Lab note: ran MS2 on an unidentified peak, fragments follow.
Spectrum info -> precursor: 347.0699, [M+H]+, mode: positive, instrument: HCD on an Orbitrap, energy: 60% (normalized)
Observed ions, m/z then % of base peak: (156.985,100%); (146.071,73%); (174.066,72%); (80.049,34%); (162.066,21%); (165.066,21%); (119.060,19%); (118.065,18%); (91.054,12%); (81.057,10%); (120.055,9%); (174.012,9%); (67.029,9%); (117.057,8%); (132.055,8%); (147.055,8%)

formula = C16H12ClFN4O2
smiles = O=C(c1cc(F)ccc1Cl)N1CCc2nc3cc[nH]n3c(=O)c2C1
